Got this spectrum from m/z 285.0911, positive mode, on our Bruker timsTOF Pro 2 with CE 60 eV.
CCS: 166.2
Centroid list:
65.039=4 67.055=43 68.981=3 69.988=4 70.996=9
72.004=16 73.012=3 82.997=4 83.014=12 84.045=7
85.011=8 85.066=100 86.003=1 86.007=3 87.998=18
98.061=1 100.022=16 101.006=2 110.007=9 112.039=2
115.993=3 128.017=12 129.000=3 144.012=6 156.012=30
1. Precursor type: [M+H]+
2. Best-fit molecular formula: C12H16N2O4S
3. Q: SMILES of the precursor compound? Cc1nc(CNC(=O)C2CCCCO2)sc1C(=O)O
